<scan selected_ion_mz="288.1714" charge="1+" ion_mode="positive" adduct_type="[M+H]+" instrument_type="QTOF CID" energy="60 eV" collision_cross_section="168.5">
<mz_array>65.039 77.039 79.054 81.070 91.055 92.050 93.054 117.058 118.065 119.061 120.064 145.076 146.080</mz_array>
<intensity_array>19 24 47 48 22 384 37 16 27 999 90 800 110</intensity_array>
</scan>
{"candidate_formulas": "C11H24F3N3S (-0.6 ppm), C16H21N3O2 (+2.6 ppm), C14H26NO3P (-3.2 ppm), C10H23F2N3O4 (-5.4 ppm), C9H18FN9O (+8.0 ppm); 14 CHNOPSFCl formulas within 10 ppm", "formula": "C16H21N3O2", "fragments": "145.076 C9H9N2+; 119.061 C7H7N2+; 92.050 C6H6N+; 81.070 C6H9+; 79.054 C6H7+", "smiles": "Cc1cccn2cc(CNC(=O)C(C)(O)C3CCC3)nc12"}
